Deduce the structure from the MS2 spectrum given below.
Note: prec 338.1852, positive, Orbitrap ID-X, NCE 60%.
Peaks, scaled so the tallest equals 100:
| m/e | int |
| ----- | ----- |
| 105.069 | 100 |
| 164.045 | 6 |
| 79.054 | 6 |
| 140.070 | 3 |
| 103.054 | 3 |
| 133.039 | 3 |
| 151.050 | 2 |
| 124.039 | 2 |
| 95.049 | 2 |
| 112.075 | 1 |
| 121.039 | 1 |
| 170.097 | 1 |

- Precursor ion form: [M+H]+
- If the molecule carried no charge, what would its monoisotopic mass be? 337.1790
- Annotated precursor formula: C20H24N3O2+
- Fragment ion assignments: 164.045 C7H6N3O2+; 105.069 C8H9+; 79.054 C6H7+
- Fragment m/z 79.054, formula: C6H7+
- What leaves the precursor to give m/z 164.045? C13H18
- Predicted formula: C20H23N3O2
- What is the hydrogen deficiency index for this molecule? 11
- Which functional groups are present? benzene ring, pyridine, pyrimidine
- Structure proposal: Cc1ccc(Cn2c(=O)n(CCC(C)C)c(=O)c3cccnc32)cc1
